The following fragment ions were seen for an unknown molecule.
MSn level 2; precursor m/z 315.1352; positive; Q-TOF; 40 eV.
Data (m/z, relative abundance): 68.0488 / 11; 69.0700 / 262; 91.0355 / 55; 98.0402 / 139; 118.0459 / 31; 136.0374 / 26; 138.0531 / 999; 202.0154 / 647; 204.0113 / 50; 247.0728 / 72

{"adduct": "[M+H]+", "neutral_mass": "314.1276", "formula": "C12H21F3N2O2S", "smiles": "CC(C)=CCN1CC(C(F)(F)F)C(S(=O)(=O)N(C)C)C1"}
